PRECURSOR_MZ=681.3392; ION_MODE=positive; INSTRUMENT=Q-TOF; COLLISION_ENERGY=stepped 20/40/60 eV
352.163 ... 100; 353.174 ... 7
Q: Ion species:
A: [2M+Na]+
Q: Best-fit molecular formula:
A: C18H23N3O3
